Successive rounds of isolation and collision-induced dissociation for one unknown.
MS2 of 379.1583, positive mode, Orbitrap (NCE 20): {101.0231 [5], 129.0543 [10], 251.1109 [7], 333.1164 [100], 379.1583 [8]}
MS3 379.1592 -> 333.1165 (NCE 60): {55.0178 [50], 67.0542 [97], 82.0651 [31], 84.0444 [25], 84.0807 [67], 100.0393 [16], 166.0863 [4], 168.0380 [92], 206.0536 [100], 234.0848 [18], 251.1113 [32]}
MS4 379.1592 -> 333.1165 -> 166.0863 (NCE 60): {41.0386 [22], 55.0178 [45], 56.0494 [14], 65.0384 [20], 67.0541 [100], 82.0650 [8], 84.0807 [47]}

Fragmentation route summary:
C15H22F3N4O4+ -(C2H6O)-> C13H16F3N4O3+ -(C4H4F3N3O)-> C9H12NO2+
Give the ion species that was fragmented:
[M+H]+
Elemental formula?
C15H21F3N4O4
Proposed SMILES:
CCOC(=O)CCC(=O)N1CCC(n2nc(C(F)(F)F)n(C)c2=O)CC1
